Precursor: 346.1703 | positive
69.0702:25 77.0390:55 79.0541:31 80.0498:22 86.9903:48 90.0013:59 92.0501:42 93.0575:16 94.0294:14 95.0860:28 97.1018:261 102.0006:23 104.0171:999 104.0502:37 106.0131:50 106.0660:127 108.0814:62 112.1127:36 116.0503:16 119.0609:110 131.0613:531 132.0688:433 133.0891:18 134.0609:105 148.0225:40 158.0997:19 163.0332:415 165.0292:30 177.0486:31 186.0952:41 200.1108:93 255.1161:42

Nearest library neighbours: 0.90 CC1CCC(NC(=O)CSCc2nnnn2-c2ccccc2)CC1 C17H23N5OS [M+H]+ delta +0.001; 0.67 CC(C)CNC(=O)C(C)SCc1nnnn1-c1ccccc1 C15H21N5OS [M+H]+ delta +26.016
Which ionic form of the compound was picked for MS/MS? [M+H]+
Which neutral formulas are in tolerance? C18H29Cl2NO (+1.2 ppm), C17H23N5OS (+2.0 ppm), C12H29FN3O3PS (-6.1 ppm), C14H19N9O2 (-9.1 ppm); 45 CHNOPSFCl formulas within 10 ppm
Formula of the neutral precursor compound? C17H23N5OS
Which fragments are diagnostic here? 77.0390 = phenyl
Elucidated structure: n1nnc(CSCC(=O)NC2CCCCC2C)n1-c1ccccc1
Instrument: Bruker timsTOF Pro 2
Energy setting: 40 eV
Collision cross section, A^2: 188.2
